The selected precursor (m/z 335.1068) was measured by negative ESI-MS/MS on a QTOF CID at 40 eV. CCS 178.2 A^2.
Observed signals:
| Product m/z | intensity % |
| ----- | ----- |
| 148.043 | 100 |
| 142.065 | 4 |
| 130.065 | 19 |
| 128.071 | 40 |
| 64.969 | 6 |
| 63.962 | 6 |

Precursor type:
[M-H]-
For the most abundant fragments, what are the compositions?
148.043 C5H10NO2S-; 130.065 C9H8N-; 128.071 C6H10NO2-; 64.969 HO2S-; 63.962 O2S-
Predicted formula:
C16H20N2O4S
Anyone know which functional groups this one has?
carboxylic acid; nitrile; sulfonamide; benzene ring; piperidine
Top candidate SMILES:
c1(CS(=O)(=O)N2CCCC(C(=O)O)C2)c(C)cc(C#N)cc1C
